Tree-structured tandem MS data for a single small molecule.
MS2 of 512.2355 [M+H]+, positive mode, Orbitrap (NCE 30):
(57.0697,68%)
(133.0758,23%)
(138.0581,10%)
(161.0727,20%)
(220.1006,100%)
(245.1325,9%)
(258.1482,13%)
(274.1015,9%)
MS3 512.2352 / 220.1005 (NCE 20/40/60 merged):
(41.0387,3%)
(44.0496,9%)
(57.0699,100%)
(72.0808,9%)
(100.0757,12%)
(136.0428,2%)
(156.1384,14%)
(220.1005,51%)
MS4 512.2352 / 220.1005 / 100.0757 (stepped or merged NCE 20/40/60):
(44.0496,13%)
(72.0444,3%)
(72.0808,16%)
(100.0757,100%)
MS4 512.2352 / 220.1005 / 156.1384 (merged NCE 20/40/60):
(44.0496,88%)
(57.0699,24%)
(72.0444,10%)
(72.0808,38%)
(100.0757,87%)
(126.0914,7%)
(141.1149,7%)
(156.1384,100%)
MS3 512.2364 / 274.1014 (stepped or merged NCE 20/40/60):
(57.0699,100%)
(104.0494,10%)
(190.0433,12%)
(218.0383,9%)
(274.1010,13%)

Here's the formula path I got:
C23H38N5O4S2+, minus C9H22N2O3S gives C14H16N3OS+
{"formula": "C23H37N5O4S2", "smiles": "CCNCCS(=O)(=O)NCC1(c2ccccc2)SC(NC(=O)C(C)(C)C)=NN1C(=O)C(C)(C)C", "name": "Litronesib"}
